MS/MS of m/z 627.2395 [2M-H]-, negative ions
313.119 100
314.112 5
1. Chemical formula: C15H17F3N2O2
2. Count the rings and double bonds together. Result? 7
3. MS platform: Bruker timsTOF Pro 2
4. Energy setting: 20 eV
5. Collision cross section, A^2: 231.1
